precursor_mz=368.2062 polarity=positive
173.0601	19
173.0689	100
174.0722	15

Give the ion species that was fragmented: [M+Na]+. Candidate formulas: C10H29ClFN9O (+0.6 ppm), C13H30F3N5S (-1.2 ppm), C18H27N5O2 (+1.5 ppm), C13H27F4N5O (+5.2 ppm); 19 CHNOPSFCl formulas within 10 ppm. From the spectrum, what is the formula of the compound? C18H27N5O2. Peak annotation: 173.0689 C8H10N2NaO+. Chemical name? 5-({[(2R,3S)-2-(1-ethyl-1H-pyrazol-4-yl)oxan-3-yl]amino}methyl)-N,N-dimethyl-1H-pyrrole-2-carboxamide. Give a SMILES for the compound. CCn1cc(C2OCCCC2NCc2ccc(C(=O)N(C)C)[nH]2)cn1. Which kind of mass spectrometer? Bruker timsTOF Pro 2. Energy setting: 20 eV. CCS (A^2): 191.1.
